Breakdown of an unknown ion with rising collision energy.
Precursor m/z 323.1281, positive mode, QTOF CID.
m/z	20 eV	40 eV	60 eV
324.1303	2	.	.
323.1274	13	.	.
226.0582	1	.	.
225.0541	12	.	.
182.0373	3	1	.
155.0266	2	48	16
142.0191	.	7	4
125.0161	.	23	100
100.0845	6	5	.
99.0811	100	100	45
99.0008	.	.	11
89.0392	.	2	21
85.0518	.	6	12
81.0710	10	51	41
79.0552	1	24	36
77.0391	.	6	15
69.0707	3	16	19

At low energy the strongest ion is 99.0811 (C6H11O+), but at high energy 125.0161 (C7H6Cl+) outgrows it.
Question: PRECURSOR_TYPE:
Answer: [M+H]+
Question: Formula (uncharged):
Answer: C15H19ClN4O2
Question: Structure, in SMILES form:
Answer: Cc1ccc(Cl)cc1OCc1nnnn1CC1CCOCC1
Question: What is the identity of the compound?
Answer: 5-[(5-chloro-2-methylphenoxy)methyl]-1-[(oxan-4-yl)methyl]-1H-1,2,3,4-tetrazole
